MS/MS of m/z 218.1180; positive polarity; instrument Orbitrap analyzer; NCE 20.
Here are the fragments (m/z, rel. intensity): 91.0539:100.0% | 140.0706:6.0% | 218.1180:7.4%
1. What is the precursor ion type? [M+H]+
2. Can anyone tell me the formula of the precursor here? C13H16NO2+
3. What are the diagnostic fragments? 91.0539 = benzyl/tropylium
4. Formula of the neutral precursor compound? C13H15NO2
5. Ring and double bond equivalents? 7
6. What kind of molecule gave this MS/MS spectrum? Benzenoids / Benzene and substituted derivatives
7. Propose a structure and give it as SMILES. c1cccc(CN2C(=O)CCC2C(C)=O)c1
